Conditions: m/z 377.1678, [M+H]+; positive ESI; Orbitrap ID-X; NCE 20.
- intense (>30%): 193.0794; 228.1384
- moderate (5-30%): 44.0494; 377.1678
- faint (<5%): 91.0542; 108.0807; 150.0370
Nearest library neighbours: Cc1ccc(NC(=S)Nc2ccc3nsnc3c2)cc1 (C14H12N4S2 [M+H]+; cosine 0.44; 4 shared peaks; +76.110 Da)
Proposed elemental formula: C23H24N2OS
Annotation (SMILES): Cc1ccccc1NC(S)=NCCOc1ccccc1Cc1ccccc1
